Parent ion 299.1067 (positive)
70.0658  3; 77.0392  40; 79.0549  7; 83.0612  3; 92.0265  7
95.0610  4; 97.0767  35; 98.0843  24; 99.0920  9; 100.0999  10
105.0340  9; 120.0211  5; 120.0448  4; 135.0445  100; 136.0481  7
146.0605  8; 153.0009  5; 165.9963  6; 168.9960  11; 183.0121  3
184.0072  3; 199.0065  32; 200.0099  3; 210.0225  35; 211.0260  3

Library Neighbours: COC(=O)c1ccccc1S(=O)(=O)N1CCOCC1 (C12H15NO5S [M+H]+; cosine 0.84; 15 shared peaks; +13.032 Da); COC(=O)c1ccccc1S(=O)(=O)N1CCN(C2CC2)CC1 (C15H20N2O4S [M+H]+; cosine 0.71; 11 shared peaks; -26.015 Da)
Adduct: [M+H]+
Candidate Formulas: C13H16ClFN4O (-0.8 ppm), C13H18N2O4S (+2.3 ppm), C14H11FN6O (+5.3 ppm), C19H13F3 (+8.3 ppm), C12H21F2O2PS (+8.8 ppm); 44 CHNOPSFCl formulas within 10 ppm
Formula: C13H18N2O4S
Precursor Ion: C13H19N2O4S+
Fragments: 210.0225 C9H8NO3S+, 199.0065 C8H7O4S+, 135.0445 C8H7O2+, 97.0767 C5H9N2+, 77.0392 C6H5+
Diagnostic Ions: 105.0340 = benzoyl; 77.0392 = phenyl
Name: methyl 2-[(4-methylpiperazin-1-yl)sulfonyl]benzoate
Smiles: COC(=O)c1ccccc1S(=O)(=O)N1CCN(C)CC1
Instrument: Bruker timsTOF Pro 2
Collision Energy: 40 eV
Ccs: 160.3
